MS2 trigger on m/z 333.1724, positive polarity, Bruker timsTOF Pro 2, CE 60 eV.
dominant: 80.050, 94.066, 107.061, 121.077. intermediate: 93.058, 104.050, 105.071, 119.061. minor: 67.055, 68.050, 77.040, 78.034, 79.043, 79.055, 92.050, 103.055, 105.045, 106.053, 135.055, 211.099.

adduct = [M+H]+
formula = C20H20N4O
groups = amide; benzene ring; pyridine
smiles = Cc1cnc(C(=O)N(CCc2ccccc2)Cc2ccncc2)cn1
